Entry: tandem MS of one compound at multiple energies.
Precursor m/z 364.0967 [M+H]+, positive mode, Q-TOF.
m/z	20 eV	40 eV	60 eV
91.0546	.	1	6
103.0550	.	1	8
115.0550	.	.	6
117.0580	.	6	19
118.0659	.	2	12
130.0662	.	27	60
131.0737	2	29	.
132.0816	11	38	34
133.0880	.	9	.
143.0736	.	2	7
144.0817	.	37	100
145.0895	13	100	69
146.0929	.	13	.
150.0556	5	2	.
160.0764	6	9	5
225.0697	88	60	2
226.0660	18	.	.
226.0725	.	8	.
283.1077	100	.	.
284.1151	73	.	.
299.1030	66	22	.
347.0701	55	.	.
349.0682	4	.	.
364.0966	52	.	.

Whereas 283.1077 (C16H15N2O3+) is the most intense fragment under gentle conditions, 144.0817 (C10H10N+) prevails under harsh ones.
{"formula": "C16H17N3O5S", "smiles": "c1cccc(OCCN2CCc3cc(S(N)(=O)=O)ccc32)c1[N+](=O)[O-]"}
